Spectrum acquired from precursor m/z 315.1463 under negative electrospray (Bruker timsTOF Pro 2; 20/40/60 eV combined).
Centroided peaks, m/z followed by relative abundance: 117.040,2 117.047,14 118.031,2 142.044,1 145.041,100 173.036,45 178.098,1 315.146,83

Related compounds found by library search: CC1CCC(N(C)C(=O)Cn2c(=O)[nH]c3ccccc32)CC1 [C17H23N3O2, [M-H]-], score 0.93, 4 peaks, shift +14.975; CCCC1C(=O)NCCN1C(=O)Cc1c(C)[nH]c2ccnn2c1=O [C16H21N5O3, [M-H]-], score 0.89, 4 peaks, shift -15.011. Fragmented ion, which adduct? [M-H]-. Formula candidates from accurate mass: C16H20N4O3 (+0.1 ppm), C13H26F2O4S (+5.0 ppm), C11H26F2N4S2 (-9.9 ppm); 37 CHNOPSFCl formulas within 10 ppm. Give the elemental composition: C16H20N4O3. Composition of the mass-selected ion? C16H19N4O3-. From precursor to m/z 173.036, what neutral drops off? C7H14N2O. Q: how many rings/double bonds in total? 9. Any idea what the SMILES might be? C1CCC(C(=O)N(C)C)N1C(=O)Cn1c(=O)[nH]c2ccccc21.
